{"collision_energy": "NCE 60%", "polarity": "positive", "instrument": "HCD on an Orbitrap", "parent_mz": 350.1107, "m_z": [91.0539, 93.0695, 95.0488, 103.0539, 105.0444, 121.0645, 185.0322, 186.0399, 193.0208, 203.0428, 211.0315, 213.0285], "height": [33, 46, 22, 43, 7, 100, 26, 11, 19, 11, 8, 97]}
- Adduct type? [M+H]+
- Exact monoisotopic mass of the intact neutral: 349.1038
- Identify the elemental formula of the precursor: C17H15F3N3O2+
- Interpreted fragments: 185.0322 C8H4F3N2+; 121.0645 C8H9O+; 103.0539 C8H7+; 93.0695 C7H9+; 91.0539 C7H7+
- The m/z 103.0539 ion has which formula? C8H7+
- m/z 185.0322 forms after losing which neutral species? C9H11NO2
- Which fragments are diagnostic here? 91.0539 = benzyl/tropylium
- Elemental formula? C17H14F3N3O2
- Rings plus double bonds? 11
- List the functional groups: amide; phenol; benzene ring; imidazole; trifluoromethyl
- Tentative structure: O=C(NCCc1ccc(O)cc1)c1ccc2nc(C(F)(F)F)[nH]c2c1
